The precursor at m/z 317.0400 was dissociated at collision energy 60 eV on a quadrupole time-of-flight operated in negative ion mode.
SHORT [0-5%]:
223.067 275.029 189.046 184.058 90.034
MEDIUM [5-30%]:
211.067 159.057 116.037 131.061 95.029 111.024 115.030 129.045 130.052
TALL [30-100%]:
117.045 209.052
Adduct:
[M-H]-
Annotated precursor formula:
C15H10FN2O3S-
Which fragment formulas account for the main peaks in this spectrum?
159.057 C9H7N2O-, 131.061 C8H7N2-, 129.045 C8H5N2-
Q: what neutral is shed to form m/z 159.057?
C6H3FO2S
What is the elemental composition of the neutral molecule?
C15H11FN2O3S
Q: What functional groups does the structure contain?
aniline nitrogen; sulfonamide; benzene ring; aryl fluoride
Any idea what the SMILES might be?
c1(-c2cccc(NS(=O)(=O)c3cccc(F)c3)c2)ncco1
Identified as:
3-fluoro-N-[3-(1,3-oxazol-2-yl)phenyl]benzene-1-sulfonamide
